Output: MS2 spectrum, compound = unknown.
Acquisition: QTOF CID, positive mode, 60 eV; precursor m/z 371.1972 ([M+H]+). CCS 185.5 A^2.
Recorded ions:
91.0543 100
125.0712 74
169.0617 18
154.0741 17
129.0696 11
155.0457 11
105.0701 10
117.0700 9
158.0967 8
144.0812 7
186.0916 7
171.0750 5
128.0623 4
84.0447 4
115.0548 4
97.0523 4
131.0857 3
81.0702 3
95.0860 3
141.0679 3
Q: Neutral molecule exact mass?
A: 370.1893
Q: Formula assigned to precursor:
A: C21H27N2O4+
Q: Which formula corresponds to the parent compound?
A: C21H26N2O4
Q: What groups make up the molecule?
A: ester, benzene ring, pyrimidine
Q: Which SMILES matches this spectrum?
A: O(Cc1cc(=O)n(C)c(=O)n1C)C(=O)C1(Cc2ccccc2)CCCCC1
